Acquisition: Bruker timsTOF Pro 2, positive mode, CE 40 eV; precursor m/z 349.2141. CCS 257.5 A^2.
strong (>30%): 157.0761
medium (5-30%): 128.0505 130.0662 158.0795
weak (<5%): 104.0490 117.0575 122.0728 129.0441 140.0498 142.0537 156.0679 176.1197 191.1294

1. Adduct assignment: [M+H]+
2. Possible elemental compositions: C20H24N6 (+1.7 ppm), C19H28F4O (-2.3 ppm), C16H30ClFN4O (-6.9 ppm), C11H27F3N6O3 (-8.2 ppm), C19H31F3S (-8.7 ppm); 32 CHNOPSFCl formulas within 10 ppm
3. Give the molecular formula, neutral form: C20H24N6
4. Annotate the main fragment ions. 157.0761 C10H9N2+, 142.0537 C9H6N2+, 128.0505 C9H6N+
5. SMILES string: Cc1ccc(N2CCCC(NCc3cnn(-c4ccccc4)c3)C2)nn1
